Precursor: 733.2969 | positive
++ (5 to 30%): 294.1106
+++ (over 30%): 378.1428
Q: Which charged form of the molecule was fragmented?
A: [2M+Na]+
Q: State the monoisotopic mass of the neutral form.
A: 355.1532
Q: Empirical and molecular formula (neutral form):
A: C19H21N3O4
Q: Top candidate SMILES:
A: Cc1nc(C2(NC(=O)C3Cc4ccccc4C(=O)O3)CCCCC2)no1
Q: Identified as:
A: N-[1-(5-methyl-1,2,4-oxadiazol-3-yl)cyclohexyl]-1-oxo-3,4-dihydro-1H-2-benzopyran-3-carboxamide
Q: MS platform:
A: Bruker timsTOF Pro 2
Q: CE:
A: stepped 20/40/60 eV
Q: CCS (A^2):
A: 258.7
